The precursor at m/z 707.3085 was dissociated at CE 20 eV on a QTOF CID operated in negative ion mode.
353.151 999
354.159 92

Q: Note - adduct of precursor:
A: [2M-H]-
Q: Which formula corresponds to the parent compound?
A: C20H22N2O4
